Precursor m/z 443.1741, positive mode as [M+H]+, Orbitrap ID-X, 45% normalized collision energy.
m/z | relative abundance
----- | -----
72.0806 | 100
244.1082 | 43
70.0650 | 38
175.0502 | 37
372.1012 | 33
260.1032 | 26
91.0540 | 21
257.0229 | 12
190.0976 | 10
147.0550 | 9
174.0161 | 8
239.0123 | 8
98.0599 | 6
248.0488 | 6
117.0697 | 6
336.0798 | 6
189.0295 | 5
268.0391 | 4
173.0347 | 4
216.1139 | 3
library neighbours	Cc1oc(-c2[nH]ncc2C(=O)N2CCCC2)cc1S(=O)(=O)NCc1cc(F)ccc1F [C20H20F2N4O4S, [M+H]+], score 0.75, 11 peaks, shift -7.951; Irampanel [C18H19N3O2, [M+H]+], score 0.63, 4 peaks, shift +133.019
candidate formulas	C22H26N4O4S (-1.5 ppm), C15H29ClFN6O4P (+1.8 ppm), C14H24F6N4O5 (+3.9 ppm); 109 CHNOPSFCl formulas within 5 ppm
formula	C22H26N4O4S
groups	amide, sulfonamide, benzene ring, pyrrolidine, furan, pyrazole
smiles	Cc1oc(-c2[nH]ncc2C(=O)N2CCCC2)cc1S(=O)(=O)NCCCc1ccccc1
name	2-METHYL-N-(3-PHENYLPROPYL)-5-[4-(PYRROLIDINE-1-CARBONYL)-1H-PYRAZOL-5-YL]FURAN-3-SULFONAMIDE
